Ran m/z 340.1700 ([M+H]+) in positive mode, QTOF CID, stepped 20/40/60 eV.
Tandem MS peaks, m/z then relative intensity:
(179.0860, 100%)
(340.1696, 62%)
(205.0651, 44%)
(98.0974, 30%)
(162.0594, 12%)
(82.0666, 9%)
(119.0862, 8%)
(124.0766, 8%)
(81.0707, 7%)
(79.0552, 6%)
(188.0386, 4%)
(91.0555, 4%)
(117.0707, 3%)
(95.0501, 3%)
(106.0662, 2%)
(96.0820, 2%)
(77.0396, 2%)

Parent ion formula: C16H26N3O3S+
Exercise: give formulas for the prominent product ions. 188.0386 C7H10NO3S+; 162.0594 C6H12NO2S+; 124.0766 C7H10NO+; 119.0862 C9H11+; 98.0974 C6H12N+; 82.0666 C5H8N+; 81.0707 C6H9+; 79.0552 C6H7+
Fragment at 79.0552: C6H7+
Determine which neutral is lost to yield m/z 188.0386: C9H16N2
Are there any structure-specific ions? 91.0555 = benzyl/tropylium
Write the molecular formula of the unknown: C16H25N3O3S
Q: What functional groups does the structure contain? sulfonamide, urea, benzene ring, piperidine
Enter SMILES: Cc1cccc(CCNC(=O)N2CCC(CS(N)(=O)=O)CC2)c1
